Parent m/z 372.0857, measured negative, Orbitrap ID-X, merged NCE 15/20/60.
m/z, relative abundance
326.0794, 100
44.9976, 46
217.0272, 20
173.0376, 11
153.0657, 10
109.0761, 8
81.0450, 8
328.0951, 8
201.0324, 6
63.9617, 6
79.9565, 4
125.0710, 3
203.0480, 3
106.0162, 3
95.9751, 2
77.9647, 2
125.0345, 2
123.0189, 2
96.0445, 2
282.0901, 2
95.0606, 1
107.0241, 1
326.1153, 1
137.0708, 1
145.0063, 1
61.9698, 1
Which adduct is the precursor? [M+HCOO]-
Theoretical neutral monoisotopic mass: 327.0889
State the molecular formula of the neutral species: C13H17N3O5S
Elemental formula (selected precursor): C14H18N3O7S-
Q: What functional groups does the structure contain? ester; sulfonamide
Structure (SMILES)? CCN1C=C(C(=O)OCc2c(C)noc2C)C(C)=NS1(=O)=O
What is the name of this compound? (3,5-DIMETHYL-4-ISOXAZOLYL)METHYL 2-ETHYL-5-METHYL-2H-1,2,6-THIADIAZINE-4-CARBOXYLATE 1,1-DIOXIDE
